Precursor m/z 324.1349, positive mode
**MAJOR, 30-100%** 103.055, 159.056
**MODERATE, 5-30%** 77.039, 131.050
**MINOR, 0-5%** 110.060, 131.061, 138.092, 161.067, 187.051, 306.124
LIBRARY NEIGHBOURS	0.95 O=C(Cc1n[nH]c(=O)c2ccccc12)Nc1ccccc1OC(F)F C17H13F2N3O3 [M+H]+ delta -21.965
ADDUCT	[M+H]+
NEUTRAL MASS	323.1270
FORMULA	C18H17N3O3
SMILES	c1cc(OCC)ccc1NC(=O)Cc1n[nH]c(=O)c2ccccc12
INSTRUMENT	Bruker timsTOF Pro 2
COLLISION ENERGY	40 eV
CCS	179.2
